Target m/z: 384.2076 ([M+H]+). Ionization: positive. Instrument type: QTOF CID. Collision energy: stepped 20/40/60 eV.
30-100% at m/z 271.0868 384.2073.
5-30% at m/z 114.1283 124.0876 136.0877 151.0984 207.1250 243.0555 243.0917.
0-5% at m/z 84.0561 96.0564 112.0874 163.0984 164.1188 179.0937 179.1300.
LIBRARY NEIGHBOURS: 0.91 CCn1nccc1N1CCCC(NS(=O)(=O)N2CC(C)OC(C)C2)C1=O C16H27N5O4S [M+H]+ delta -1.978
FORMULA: C17H29N5O3S
FRAGMENTS: 271.0868 C10H15N4O3S+; 136.0877 C7H10N3+; 114.1283 C7H16N+
NAME: N-[1-(1-ethyl-1H-pyrazol-5-yl)-2-oxopiperidin-3-yl]-3,5-dimethylpiperidine-1-sulfonamide
SMILES: CCn1nccc1N1CCCC(NS(=O)(=O)N2CC(C)CC(C)C2)C1=O
